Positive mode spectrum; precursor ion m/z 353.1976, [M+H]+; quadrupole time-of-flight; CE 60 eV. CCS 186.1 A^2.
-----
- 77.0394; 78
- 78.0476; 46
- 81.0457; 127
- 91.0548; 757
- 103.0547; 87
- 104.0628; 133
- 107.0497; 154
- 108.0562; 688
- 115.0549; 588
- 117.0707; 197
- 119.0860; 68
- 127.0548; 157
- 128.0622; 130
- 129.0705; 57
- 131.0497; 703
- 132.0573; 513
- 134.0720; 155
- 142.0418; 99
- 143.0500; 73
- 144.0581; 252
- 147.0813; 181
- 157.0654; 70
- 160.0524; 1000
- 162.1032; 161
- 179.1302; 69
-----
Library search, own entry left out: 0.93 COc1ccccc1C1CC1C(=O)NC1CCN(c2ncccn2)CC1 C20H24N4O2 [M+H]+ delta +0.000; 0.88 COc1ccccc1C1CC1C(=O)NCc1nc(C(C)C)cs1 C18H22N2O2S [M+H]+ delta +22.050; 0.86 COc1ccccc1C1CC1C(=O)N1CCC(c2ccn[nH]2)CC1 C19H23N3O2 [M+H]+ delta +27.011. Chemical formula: C20H24N4O2. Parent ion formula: C20H25N4O2+. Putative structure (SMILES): COc1ccccc1C1CC1C(=O)NC1CCN(c2cccnn2)CC1.
